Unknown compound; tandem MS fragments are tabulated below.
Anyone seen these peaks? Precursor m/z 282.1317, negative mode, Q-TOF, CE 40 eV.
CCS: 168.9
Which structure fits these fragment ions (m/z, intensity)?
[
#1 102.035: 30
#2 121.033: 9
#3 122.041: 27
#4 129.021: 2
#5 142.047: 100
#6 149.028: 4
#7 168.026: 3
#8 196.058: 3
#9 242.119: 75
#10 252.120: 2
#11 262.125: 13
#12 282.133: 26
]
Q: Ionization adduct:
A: [M-H]-
Q: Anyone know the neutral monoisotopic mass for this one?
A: 283.1384
Q: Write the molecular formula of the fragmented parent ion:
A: C15H18F2NO2-
Q: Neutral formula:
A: C15H19F2NO2
Q: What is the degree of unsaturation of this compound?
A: 6
Q: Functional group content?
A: amide, benzene ring
Q: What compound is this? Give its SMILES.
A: CC(C(=O)Nc1cccc(C(F)F)c1)C1CCOCC1
